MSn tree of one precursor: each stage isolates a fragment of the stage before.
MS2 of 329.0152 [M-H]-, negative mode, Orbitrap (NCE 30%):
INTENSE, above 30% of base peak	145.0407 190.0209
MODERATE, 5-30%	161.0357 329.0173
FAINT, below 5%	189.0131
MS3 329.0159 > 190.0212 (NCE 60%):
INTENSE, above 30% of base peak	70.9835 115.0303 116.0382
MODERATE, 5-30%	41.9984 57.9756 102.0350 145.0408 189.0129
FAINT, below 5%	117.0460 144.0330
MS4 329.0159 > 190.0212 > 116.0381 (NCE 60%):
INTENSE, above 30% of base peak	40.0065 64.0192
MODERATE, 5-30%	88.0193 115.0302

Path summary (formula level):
C16H10ClN2O2S- -(C7H4ClO)-> C9H6N2OS- -(C2H2OS)-> C7H4N2-
MolecularFormula: C16H11ClN2O2S
Molecular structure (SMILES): O=C(CSc1nc(=O)c2ccccc2[nH]1)c1ccc(Cl)cc1
